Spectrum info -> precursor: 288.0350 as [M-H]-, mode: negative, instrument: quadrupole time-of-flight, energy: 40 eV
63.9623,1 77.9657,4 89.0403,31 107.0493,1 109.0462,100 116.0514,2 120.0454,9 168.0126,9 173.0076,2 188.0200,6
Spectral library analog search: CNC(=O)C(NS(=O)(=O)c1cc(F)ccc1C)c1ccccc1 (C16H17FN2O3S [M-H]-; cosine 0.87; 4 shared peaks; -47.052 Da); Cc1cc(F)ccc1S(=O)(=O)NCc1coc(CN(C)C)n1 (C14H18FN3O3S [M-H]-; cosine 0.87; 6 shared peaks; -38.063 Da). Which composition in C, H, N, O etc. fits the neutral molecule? C11H12FNO5S. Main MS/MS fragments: 188.0200 C7H7FNO2S-; 168.0126 C7H6NO2S-; 109.0462 C7H6F-; 77.9657 NO2S-. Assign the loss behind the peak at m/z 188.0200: C4H4O3. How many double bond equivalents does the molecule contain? 6. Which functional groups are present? carboxylic acid, alcohol, sulfonamide, benzene ring, aryl fluoride. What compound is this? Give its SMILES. Cc1cccc(F)c1S(=O)(=O)N1CC(O)(C(=O)O)C1.
